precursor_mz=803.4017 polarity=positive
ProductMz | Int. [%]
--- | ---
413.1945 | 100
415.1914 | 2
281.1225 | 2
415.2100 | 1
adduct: [2M+Na]+
formula: C23H26N4O2
fragments: 413.1945 C23H26N4NaO2+
instrument: Bruker timsTOF Pro 2
collision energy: 60 eV
ccs: 270.1
